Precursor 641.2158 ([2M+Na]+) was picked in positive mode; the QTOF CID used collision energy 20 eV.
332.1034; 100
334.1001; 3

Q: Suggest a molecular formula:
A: C16H20ClNO3
